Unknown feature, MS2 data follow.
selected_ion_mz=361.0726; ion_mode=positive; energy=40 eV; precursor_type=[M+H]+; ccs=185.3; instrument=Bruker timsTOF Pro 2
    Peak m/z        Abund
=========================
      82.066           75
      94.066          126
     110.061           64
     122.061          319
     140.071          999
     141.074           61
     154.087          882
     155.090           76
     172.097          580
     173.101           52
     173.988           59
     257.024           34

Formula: C15H18Cl2N2O4
Name: methyl 1-{[(2,5-dichlorophenyl)carbamoyl]methyl}-5-hydroxypiperidine-3-carboxylate
Smiles: COC(=O)C1CC(O)CN(CC(=O)Nc2cc(Cl)ccc2Cl)C1
